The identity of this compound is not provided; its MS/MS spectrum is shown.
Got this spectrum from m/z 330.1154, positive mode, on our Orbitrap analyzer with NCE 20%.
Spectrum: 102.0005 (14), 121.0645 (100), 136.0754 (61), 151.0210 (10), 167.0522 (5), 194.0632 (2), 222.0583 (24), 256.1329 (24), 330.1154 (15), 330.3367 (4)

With [M+H]+ as the ion type, we get M = 330.1154 - 1.0073 = 329.1081.
Taking C18H19NO3S from the 28 candidates at 5 ppm (-1.3 ppm error, RDBE 10).
Assigned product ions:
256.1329 C16H18NO2+, loss of C2H2OS
222.0583 C11H12NO2S+, loss of C7H8O
167.0522 C9H11OS+, loss of C9H9NO2
151.0210 C8H7OS+, loss of C10H13NO2
136.0754 C8H10NO+, loss of C10H10O2S
121.0645 C8H9O+, loss of C10H11NO2S
102.0005 C3H4NOS+, loss of C15H16O2
Explained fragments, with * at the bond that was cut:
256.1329 *C(c1ccc(OC)cc1)N(*)Cc1cccc(OC)c1
167.0522 *CSC(*)c1ccc(OC)cc1
151.0210 *SC(*)c1ccc(OC)cc1
136.0754 *N(*)Cc1cccc(OC)c1
Top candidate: 3-(3-methoxybenzyl)-2-(4-methoxyphenyl)-1,3-thiazolidin-4-one, C18H19NO3S, SMILES N1(Cc2cccc(OC)c2)C(=O)CSC1c1ccc(OC)cc1
